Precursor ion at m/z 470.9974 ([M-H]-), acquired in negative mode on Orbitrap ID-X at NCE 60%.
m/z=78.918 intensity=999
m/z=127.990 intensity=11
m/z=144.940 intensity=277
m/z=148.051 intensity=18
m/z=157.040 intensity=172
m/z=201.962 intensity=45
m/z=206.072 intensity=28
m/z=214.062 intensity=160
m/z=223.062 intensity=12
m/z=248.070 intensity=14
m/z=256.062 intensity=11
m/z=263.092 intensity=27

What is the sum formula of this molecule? C19H14BrClN6O2
Which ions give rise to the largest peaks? 214.062 C11H8N3O2-, 157.040 C9H5N2O-, 144.940 C3H2BrN2-, 78.918 Br-
Based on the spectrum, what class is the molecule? Anilides
Inferred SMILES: CNC(=O)c1cc(C#N)cc(C)c1NC(=O)c1cc(Br)nn1-c1ncccc1Cl
Compound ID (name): Cyantraniliprole
